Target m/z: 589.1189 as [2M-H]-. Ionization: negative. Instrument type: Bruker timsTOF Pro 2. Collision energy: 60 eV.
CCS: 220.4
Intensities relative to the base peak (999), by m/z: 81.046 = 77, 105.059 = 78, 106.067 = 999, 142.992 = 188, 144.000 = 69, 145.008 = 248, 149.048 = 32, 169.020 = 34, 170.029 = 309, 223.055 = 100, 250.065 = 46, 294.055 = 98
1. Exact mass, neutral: 295.0627
2. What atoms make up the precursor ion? C24H25N6O8S2-
3. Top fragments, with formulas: 145.008 C4H5N2O2S-, 142.992 C4H3N2O2S-, 106.067 C7H8N-, 105.059 C7H7N-, 81.046 C4H5N2-
4. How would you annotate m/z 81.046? C4H5N2-
5. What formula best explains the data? C12H13N3O4S
6. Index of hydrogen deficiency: 8
7. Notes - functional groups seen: carboxylic acid; aniline nitrogen; sulfonamide; benzene ring; pyrazole
8. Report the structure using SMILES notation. Cc1ccc(NS(=O)(=O)c2cnn(C)c2)cc1C(=O)O
